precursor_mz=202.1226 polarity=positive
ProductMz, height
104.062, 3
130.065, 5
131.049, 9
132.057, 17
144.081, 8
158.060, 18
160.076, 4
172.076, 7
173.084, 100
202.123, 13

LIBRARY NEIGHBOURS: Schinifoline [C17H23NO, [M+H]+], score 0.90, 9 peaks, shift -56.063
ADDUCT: [M+H]+
FORMULA: C13H15NO
FRAGMENTS: 173.084 C11H11NO+; 172.076 C11H10NO+; 160.076 C10H10NO+; 158.060 C10H8NO+; 144.081 C10H10N+; 130.065 C9H8N+
NEUTRAL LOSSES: C3H6 (propene) to 160.076
RDBE: 7
NAME: Leptomerine
SMILES: CCCc1cc(=O)c2ccccc2n1C
MAIN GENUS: Haplophyllum
INSTRUMENT: Orbitrap ID-X
COLLISION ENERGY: 60% (normalized)
